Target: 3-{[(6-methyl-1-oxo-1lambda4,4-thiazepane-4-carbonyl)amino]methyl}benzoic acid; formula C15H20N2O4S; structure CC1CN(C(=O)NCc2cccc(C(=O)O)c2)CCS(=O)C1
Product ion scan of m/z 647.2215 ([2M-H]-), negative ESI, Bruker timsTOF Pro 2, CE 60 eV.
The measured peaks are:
low abundance (up to 5%) | 73.000 [C2H3NS-], 164.017
less abundant (5 to 30%) | 73.012 [C3H5S-], 104.051 [C7H6N-], 128.053 [C6H10NS-], 175.087 [C10H11N2O-], 247.109 [C13H15N2O3-], 271.109
abundant (over 30%) | 132.045 [C8H6NO-], 176.035 [C9H6NO3-], 219.078 [C11H11N2O3-]
